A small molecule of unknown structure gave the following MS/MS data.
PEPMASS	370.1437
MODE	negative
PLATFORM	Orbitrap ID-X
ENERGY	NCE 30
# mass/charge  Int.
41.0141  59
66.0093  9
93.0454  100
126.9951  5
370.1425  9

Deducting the [M-H]- adduct from the precursor gives 370.1437 + 1.0073 = 371.1510 Da.
5 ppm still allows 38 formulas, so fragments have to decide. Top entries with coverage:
C18H22N5O2P -0.4 ppm, 100%
C19H22ClN5O -0.8 ppm, 100%
C17H18FN7O2 +1.0 ppm, 100%
C16H25N3O5S -1.4 ppm, 100%
C19H22ClN5O and C18H22N5O2P explain the fragments about equally well. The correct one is C19H22ClN5O (-0.8 ppm, RDBE 11).
Main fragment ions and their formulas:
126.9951 C6H4ClO-, loss of C13H17N5
93.0454 C5H5N2-, loss of C14H16ClN3O
66.0093 C2N3-, loss of C17H21ClN2O
41.0141 CHN2-, loss of C18H20ClN3O
Annotation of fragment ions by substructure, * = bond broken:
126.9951 *Oc1ccc(Cl)cc1
93.0454 *Nc1ccncc1
66.0093 *N=C(*)NC#N
Pretty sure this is N#CNC(=NCCCCCCOc1ccc(Cl)cc1)Nc1ccncc1 - formula checks out as C19H22ClN5O.
